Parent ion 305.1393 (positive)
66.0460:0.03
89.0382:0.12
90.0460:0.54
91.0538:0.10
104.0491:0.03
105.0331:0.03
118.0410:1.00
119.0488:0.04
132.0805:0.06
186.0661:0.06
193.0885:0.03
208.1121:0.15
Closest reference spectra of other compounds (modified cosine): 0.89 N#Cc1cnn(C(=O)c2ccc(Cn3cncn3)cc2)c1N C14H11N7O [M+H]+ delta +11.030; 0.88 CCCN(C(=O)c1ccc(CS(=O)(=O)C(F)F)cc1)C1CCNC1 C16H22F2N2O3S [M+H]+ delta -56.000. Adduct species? [M+H]+. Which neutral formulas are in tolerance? C10H20N6O3S (+0.9 ppm), C18H16N4O (-1.3 ppm), C9H22ClFN4O4 (+2.2 ppm), C13H16F4N4 (+3.0 ppm); 18 CHNOPSFCl formulas within 5 ppm. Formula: C18H16N4O. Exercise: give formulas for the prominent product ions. 208.1121 C15H14N+; 90.0460 C7H6+; 89.0382 C7H5+. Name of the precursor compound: 1-{4-[(1H-1,2,4-TRIAZOL-1-YL)METHYL]BENZOYL}-2,3-DIHYDRO-1H-INDOLE. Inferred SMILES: O=C(c1ccc(Cn2cncn2)cc1)N1CCc2ccccc21. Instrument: Orbitrap ID-X. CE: 60% (normalized).
